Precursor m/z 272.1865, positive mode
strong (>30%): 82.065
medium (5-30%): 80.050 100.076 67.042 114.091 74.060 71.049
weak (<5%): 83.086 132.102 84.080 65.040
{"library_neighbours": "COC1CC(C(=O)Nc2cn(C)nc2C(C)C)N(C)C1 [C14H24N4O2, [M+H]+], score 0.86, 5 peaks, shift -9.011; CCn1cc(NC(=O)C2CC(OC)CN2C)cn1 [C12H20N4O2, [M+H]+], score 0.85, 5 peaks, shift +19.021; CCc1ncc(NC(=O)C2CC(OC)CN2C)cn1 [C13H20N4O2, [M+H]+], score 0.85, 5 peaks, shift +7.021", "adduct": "[M+H]+", "neutral_mass": "271.1784", "candidate_formulas": "C15H21N5 (-1.7 ppm), C14H25NO4 (+3.2 ppm), C15H26FNS (+8.2 ppm), C14H26ClN3 (-8.5 ppm), C7H22FN7O3 (+8.9 ppm); 6 CHNOPSFCl formulas within 10 ppm", "formula": "C14H25NO4", "fragments": "100.076 C5H10NO+; 82.065 C5H8N+; 80.050 C5H6N+", "name": "2-(cyclohexyloxy)-1-[(2S,4S)-2-(hydroxymethyl)-4-methoxypyrrolidin-1-yl]ethan-1-one", "smiles": "COC1CC(CO)N(C(=O)COC2CCCCC2)C1", "instrument": "Bruker timsTOF Pro 2", "collision_energy": "60 eV", "ccs": "166.8"}
